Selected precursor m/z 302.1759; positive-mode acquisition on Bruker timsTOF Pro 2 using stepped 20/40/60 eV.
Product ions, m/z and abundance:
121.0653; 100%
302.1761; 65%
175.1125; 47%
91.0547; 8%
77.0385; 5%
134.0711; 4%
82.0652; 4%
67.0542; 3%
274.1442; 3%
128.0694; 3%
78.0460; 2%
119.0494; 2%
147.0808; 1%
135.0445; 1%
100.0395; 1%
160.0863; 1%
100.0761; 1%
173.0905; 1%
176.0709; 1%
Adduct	[M+H]+
Formula	C18H23NO3
Groups	amide, methoxy, benzene ring
Smiles	COc1ccc(C2(C(=O)N3CCC34COC4)CCCC2)cc1
